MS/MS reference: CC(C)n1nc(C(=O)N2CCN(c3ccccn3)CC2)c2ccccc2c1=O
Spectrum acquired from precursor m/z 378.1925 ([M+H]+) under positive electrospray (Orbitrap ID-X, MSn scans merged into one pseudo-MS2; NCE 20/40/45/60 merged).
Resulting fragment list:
DOMINANT (over 30%): [90.034 [C6H4N+] 130.029 [C8H4NO+] 130.040 145.040 [C8H5N2O+] 163.050 191.045 233.092 378.192 [C21H24N5O2+]]
INTERMEDIATE (5 to 30%): [51.023 [C4H3+] 63.023 [C5H3+] 64.018 [C4H2N+] 75.023 76.018 [C5H2N+] 102.034 [C7H4N+] 117.045 [C7H5N2+] 120.044]
